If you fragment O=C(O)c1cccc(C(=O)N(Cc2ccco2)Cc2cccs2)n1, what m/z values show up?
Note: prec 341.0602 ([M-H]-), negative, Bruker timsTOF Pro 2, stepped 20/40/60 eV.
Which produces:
[(82.996 : 9) | (105.022 : 7) | (158.061 : 11) | (160.023 : 11) | (188.018 : 30) | (199.052 : 14) | (200.059 : 29) | (216.037 : 76) | (217.044 : 86) | (218.039 : 8) | (297.071 : 42) | (341.061 : 100)]
Ion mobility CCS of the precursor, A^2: 181.4
